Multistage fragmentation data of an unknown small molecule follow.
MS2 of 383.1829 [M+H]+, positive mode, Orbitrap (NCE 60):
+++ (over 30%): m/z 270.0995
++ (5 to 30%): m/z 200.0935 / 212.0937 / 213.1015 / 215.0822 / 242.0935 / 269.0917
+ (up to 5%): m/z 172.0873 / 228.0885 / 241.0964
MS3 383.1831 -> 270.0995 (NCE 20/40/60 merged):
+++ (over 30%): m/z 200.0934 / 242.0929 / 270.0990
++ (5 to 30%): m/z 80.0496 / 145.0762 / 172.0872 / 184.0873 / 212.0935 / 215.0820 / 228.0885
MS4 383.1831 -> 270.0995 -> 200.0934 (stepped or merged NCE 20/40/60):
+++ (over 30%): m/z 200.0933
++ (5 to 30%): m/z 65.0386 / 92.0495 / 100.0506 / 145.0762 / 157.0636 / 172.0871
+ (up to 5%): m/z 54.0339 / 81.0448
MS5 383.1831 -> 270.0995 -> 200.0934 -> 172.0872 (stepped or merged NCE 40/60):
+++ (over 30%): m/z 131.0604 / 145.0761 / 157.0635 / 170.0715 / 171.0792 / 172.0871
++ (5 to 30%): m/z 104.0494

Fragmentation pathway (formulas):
C19H23N6O3+ -(C6H11NO)-> C13H12N5O2+ -(C3H2O2)-> C10H10N5+ -(N2)-> C10H10N3+
{"formula": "C19H22N6O3", "class": "Phenol ethers", "smiles": "CC(Oc1ccc2c(c1)OCCn1cc(-c3ncnn3C(C)C)nc1-2)C(N)=O"}
